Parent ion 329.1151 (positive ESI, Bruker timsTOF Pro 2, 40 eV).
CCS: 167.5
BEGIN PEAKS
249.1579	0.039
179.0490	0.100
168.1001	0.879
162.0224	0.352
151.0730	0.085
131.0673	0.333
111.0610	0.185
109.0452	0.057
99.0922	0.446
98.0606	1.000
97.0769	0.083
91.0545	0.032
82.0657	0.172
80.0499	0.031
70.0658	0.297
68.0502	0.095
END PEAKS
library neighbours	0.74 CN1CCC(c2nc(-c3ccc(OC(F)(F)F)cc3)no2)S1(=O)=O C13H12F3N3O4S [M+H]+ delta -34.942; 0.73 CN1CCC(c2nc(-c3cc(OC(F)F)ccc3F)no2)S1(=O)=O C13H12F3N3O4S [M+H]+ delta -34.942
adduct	[M+H]+
candidate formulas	C15H21FN2OS2 (-0.3 ppm), C14H23ClF2O2S (+0.9 ppm), C10H13F5N6O (+2.2 ppm), C12H19F3N2O3S (+3.0 ppm), C14H20N2O5S (-4.5 ppm); 68 CHNOPSFCl formulas within 10 ppm
formula	C12H19F3N2O3S
fragments	168.1001 C7H13F3N+; 162.0224 C5H8NO3S+; 98.0606 C5H8NO+
smiles	CN1CCC(C(=O)NC2(C(F)(F)F)CCCCC2)S1(=O)=O
